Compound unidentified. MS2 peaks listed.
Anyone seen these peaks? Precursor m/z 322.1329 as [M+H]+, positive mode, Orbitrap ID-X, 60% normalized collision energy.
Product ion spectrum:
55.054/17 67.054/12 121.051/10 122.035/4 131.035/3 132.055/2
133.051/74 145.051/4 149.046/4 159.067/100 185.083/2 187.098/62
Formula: C14H19N5O2S
Smiles: CN(C1CCCN(c2nccc(C#N)n2)C1)S(=O)(=O)C1CC1
